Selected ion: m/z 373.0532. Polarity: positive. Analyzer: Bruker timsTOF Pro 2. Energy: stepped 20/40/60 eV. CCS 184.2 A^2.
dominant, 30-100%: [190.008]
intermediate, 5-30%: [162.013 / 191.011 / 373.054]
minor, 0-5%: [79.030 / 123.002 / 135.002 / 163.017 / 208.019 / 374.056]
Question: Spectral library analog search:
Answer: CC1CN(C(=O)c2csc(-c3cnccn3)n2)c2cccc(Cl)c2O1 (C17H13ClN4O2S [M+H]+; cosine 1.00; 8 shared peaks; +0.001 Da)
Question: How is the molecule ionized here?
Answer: [M+H]+
Question: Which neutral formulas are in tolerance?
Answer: C10H13FN2O12 (+1.8 ppm), C17H13ClN4O2S (+3.1 ppm), C11H20ClF3O4S2 (+4.2 ppm), C17H12F4O3S (+4.3 ppm), C15H14F6S2 (+4.9 ppm); 190 CHNOPSFCl formulas within 10 ppm
Question: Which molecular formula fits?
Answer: C17H13ClN4O2S
Question: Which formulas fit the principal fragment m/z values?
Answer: 162.013 C7H4N3S+; 123.002 C5H3N2S+
Question: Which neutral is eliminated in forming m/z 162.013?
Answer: C10H10ClNO2
Question: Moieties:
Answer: amide, benzene ring, thiazole, aryl chloride
Question: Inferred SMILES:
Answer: CC1CN(C(=O)c2csc(-c3cnccn3)n2)c2cc(Cl)ccc2O1
Question: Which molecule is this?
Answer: 6-chloro-2-methyl-4-[2-(pyrazin-2-yl)-1,3-thiazole-4-carbonyl]-3,4-dihydro-2H-1,4-benzoxazine
